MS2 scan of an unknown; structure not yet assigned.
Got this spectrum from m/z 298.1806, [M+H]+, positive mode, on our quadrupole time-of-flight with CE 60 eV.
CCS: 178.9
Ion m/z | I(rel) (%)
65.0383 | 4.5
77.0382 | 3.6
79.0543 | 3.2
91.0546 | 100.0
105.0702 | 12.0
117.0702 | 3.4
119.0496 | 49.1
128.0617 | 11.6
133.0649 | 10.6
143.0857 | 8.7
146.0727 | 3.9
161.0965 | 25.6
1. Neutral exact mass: 297.1729
2. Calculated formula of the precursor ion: C19H24NO2+
3. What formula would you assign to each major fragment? 161.0965 C11H13O+; 119.0496 C8H7O+; 91.0546 C7H7+
4. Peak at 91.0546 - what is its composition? C7H7+
5. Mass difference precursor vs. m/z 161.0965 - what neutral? C8H11NO
6. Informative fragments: 91.0546 = benzyl/tropylium, 77.0382 = phenyl
7. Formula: C19H23NO2
8. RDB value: 9
9. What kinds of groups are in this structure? alcohol; secondary amine; benzene ring
10. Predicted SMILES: CC1(C)Cc2cc(CNCc3ccccc3CO)ccc2O1
